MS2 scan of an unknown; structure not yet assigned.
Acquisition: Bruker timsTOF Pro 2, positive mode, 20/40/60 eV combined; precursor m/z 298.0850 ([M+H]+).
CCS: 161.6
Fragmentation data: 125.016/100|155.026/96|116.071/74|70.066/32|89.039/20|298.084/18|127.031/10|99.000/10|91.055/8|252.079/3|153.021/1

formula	C14H16ClNO4
smiles	COc1cccc(Cl)c1CC(=O)N1CCCC1C(=O)O
